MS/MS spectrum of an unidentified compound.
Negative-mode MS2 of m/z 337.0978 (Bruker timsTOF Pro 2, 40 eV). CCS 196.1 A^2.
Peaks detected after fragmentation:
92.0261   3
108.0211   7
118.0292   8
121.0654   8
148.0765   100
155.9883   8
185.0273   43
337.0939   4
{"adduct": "[M-H]-", "formula": "C14H18N4O4S", "groups": "amide, aniline nitrogen, sulfonamide, benzene ring, pyrazole", "smiles": "CCOc1ccc(S(=O)(=O)Nc2cn(CC)nc2C(N)=O)cc1"}
